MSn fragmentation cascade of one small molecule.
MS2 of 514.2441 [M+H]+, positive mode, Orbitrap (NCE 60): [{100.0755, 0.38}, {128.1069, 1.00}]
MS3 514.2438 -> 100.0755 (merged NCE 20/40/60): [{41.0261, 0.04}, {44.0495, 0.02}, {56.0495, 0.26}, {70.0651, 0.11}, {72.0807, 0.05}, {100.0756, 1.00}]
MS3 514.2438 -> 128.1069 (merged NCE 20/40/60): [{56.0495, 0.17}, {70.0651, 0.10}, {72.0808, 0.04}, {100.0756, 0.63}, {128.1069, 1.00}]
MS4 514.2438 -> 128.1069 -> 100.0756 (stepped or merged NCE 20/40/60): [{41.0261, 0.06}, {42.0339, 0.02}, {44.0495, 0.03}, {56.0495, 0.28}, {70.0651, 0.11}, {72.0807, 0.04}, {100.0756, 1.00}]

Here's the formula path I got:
C29H32N5O4+ -(C24H22N4O3)-> C5H10NO+
C29H32N5O4+ -(C22H18N4O3)-> C7H14NO+ -(C2H4)-> C5H10NO+
Formula: C29H31N5O4
Smiles: COc1cc2c(Nc3ccc(NC(=O)c4ccccc4)cc3)ncnc2cc1OCCCN1CCOCC1
